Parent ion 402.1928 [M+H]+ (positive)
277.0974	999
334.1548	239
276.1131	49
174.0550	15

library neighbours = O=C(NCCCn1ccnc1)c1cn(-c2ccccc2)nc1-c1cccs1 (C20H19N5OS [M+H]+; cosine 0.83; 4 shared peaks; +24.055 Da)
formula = C23H23N5O2
fragments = 334.1548 C20H20N3O2+, 277.0974 C17H13N2O2+, 276.1131 C17H14N3O+
groups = amide, methoxy, benzene ring, imidazole, pyrazole
smiles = COc1ccc(-c2nn(-c3ccccc3)cc2C(=O)NCCCn2ccnc2)cc1
instrument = Bruker timsTOF Pro 2
collision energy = 40 eV
ccs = 204.8
